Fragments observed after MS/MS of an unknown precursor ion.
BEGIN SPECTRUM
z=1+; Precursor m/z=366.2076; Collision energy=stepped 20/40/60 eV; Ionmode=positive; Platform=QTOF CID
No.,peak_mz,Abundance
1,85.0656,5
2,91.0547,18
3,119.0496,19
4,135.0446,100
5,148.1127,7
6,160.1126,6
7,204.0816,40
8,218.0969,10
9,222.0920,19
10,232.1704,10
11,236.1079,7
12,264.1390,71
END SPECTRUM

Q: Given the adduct [M+H]+, what is the neutral mass? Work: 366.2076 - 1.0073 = 365.2003 Da.
38 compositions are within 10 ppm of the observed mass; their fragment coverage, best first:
C23H27NO3 +3.4 ppm, 98%
C17H28N5O2P +6.2 ppm, 74%
C16H24FN7O2 +7.6 ppm, 74%
The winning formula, C23H27NO3, shows a +3.4 ppm deviation and RDBE 11.
Subformula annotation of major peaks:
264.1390 C18H18NO+, loss of C5H10O2
232.1704 C15H22NO+, loss of C8H6O2
222.0920 C15H12NO+, loss of C8H16O2
204.0816 C15H10N+, loss of C8H18O3
135.0446 C8H7O2+, loss of C15H21NO
119.0496 C8H7O+, loss of C15H21NO2
91.0547 C7H7+, loss of C16H21NO3; benzyl/tropylium
Fragments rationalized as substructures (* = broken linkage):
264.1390 *Cc1ccccc1C(=O)N1CCC(C)c2ccccc21
135.0446 *OCc1ccccc1C(*)=O
119.0496 *Cc1ccccc1C(*)=O
91.0547 *Cc1ccccc1*
The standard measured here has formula C23H27NO3 and structure CC1CCN(C(=O)c2ccccc2COC2CCOCC2)c2ccccc21.
